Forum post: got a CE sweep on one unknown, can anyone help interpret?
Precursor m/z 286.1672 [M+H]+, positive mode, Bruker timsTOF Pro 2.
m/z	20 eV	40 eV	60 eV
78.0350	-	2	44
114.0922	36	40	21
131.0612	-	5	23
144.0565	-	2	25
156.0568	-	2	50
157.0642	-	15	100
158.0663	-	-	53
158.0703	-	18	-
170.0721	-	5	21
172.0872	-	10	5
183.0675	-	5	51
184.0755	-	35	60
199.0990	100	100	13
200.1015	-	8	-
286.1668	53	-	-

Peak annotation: 199.0990 C11H11N4+, 183.0675 C10H7N4+, 172.0872 C10H10N3+, 170.0721 C10H8N3+, 158.0703 C9H8N3+, 156.0568 C9H6N3+, 144.0565 C8H6N3+, 131.0612 C8H7N2+. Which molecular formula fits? C15H19N5O. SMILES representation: CN(CCN1CCOCC1)c1nc2ccccn2c1C#N.
